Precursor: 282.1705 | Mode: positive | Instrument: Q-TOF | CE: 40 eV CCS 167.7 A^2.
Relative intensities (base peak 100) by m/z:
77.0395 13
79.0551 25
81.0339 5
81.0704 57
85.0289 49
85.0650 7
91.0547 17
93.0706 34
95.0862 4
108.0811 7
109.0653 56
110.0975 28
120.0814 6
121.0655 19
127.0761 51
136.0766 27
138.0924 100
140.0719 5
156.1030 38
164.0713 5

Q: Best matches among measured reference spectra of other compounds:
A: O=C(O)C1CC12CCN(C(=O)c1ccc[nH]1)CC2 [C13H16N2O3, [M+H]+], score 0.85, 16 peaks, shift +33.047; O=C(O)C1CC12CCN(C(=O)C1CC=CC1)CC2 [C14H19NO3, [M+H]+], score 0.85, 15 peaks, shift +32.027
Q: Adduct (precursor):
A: [M+H]+
Q: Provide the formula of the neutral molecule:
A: C15H23NO4
Q: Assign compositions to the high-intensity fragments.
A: 138.0924 C8H12NO+; 109.0653 C7H9O+; 81.0704 C6H9+
Q: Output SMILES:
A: O=C(O)C1CC12CCN(C(=O)CCC1CCCO1)CC2
